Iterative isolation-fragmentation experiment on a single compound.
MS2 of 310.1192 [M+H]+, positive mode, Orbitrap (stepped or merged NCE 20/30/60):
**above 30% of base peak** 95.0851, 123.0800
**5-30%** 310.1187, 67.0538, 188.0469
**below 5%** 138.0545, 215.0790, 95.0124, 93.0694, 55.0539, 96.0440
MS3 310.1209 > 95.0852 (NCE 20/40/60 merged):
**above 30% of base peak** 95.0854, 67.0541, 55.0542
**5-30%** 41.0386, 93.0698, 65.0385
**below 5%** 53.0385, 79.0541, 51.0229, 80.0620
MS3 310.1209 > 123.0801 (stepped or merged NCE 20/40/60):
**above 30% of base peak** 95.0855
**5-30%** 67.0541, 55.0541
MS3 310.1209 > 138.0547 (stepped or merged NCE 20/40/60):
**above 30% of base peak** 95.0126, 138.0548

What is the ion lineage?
C16H21ClNO3+ -(C9H10ClNO3)-> C7H11+
C16H21ClNO3+ -(C8H10ClNO2)-> C8H11O+
C16H21ClNO3+ -(C9H13ClO)-> C7H8NO2+
MolecularFormula:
C16H20ClNO3
SMILES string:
COc1cc(NC(=O)C2CC3CCC2C3)c(OC)cc1Cl
Annotated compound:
N-(4-chloro-2,5-dimethoxyphenyl)bicyclo[2.2.1]heptane-2-carboxamide
